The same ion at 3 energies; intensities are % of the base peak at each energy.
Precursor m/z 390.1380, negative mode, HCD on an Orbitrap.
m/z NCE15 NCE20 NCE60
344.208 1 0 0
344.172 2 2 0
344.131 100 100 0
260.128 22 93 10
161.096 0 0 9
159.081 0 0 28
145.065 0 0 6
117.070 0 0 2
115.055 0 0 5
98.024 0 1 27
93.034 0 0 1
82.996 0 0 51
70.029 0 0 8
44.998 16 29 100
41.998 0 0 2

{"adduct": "[M+HCOO]-", "formula": "C19H23NO3S", "smiles": "c1ccc(C(C)(O)CNC(=O)C2(c3ccccc3)CCOCC2)s1"}
